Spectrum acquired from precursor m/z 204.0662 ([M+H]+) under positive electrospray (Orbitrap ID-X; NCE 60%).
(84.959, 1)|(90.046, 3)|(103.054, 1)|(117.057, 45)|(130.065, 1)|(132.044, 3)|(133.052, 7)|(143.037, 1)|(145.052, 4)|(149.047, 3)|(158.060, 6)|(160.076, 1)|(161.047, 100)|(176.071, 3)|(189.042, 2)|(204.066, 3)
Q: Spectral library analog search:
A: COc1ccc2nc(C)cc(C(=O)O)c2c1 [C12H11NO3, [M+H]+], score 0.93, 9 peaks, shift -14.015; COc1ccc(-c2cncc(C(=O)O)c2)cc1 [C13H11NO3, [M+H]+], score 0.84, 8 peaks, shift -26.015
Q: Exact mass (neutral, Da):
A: 203.0582
Q: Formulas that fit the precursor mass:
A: C6H12F3NOS (-1.2 ppm), C8H10FNO4 (-2.3 ppm), C11H9NO3 (+3.4 ppm), C9H11F2NS (+4.4 ppm)
Q: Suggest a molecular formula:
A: C11H9NO3
Q: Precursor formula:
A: C11H10NO3+
Q: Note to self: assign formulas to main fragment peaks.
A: 161.047 C9H7NO2+, 158.060 C10H8NO+, 145.052 C9H7NO+, 117.057 C8H7N+
Q: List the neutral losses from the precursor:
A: CH2O2 (formic acid (or H2O + CO)) to 158.060
Q: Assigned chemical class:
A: Organoheterocyclic compounds > Quinolines and derivatives > Quinoline carboxylic acids
Q: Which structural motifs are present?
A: carboxylic acid; methoxy; benzene ring; pyridine
Q: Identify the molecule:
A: Quininic acid
Q: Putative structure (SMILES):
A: O(C)c1ccc2nccc(C(=O)O)c2c1
Q: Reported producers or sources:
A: Abutilon theophrasti
